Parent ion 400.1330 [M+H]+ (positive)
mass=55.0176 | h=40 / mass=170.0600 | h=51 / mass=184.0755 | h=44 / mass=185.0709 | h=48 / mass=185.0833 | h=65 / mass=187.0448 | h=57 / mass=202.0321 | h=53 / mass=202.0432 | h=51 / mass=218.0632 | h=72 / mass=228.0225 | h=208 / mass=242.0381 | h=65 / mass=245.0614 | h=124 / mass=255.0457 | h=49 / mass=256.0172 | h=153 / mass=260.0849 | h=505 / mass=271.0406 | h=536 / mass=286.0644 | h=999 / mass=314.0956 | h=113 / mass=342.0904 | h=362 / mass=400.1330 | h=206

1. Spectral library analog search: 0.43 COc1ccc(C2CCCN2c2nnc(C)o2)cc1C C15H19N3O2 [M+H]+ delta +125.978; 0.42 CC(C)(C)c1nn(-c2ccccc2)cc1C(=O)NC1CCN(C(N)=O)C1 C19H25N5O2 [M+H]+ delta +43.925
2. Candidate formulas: C12H23ClFN7O3S (+0.4 ppm), C20H21N3O4S (+1.1 ppm), C17H22FN3O5S (-1.7 ppm), C16H25F3NO3PS (+3.1 ppm), C19H26ClNO4S (-3.5 ppm); 77 CHNOPSFCl formulas within 5 ppm
3. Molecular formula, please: C20H21N3O4S
4. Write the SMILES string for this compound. COc1ccc2[nH]c(C)c(-c3csc(NC(=O)C4CC(=O)OC4(C)C)n3)c2c1
5. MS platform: Orbitrap ID-X, MSn scans merged into one pseudo-MS2
6. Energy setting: stepped or merged NCE 20/30/40/60
